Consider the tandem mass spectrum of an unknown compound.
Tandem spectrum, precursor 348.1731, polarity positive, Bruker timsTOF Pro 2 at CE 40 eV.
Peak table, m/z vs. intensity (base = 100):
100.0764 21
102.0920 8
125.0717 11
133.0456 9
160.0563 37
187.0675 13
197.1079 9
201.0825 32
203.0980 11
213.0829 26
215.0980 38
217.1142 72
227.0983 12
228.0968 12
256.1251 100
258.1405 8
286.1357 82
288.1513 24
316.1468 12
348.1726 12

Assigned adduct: [M+H]+. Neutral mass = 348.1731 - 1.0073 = 347.1658 Da.
The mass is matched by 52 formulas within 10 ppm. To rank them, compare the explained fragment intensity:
C18H22FN3O3 +3.8 ppm, 100%
C9H24F2N7O3P +3.4 ppm, 96%
C16H19F2N7 -3.4 ppm, 94%
C11H22FN9OS +1.8 ppm, 91%
C18H22FN3O3 accounts for the largest share of fragment intensity and is selected (+3.8 ppm, RDBE 9).
Going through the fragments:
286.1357 C16H17FN3O+, loss of C2H6O2
256.1251 C15H15FN3+, loss of C3H8O3
217.1142 C13H14FN2+, loss of C5H9NO3
215.0980 C13H12FN2+, loss of C5H11NO3
160.0563 C10H7FN+, loss of C8H16N2O3
Each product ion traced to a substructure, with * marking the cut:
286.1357 *CCN1CCN(c2cc(C*)nc3ccc(F)cc23)CC1=O
160.0563 *Cc1cc(*)c2cc(F)ccc2n1
Correct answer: Fc1ccc2nc(COC)cc(N3CCN(CCOC)C(=O)C3)c2c1 with formula C18H22FN3O3
